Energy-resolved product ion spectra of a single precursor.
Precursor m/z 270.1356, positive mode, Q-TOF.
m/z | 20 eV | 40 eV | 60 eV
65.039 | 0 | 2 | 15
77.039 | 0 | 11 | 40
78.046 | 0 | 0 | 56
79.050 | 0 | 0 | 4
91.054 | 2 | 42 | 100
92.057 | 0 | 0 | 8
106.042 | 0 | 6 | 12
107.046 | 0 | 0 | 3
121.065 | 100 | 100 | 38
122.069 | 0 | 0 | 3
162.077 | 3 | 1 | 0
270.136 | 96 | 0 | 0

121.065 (C8H9O+) dominates at low energy and 91.054 (C7H7+) at high energy.
Question: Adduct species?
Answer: [M+H]+
Question: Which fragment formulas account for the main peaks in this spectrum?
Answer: 121.065 C8H9O+, 91.054 C7H7+, 78.046 C6H6+, 77.039 C6H5+, 65.039 C5H5+
Question: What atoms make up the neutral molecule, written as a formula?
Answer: C14H15N5O
Question: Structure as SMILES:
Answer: COc1cccc(CNc2ncnc3c2cnn3C)c1
